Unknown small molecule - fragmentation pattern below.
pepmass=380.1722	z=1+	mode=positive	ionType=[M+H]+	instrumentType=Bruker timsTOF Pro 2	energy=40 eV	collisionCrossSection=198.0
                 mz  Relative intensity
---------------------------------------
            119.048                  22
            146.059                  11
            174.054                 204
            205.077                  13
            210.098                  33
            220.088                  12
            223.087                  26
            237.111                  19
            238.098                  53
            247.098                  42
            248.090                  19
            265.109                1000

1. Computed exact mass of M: 379.1644
2. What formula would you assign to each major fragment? 265.109 C15H13N4O+, 247.098 C15H11N4+, 174.054 C10H8NO2+
3. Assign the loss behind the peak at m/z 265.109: C5H9NO2
4. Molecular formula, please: C20H21N5O3
5. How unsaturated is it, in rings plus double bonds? 13
6. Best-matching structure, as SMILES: O=C(NC(Cc1ccccc1)C(=O)N1CCOCC1)c1ccc2nncn2c1
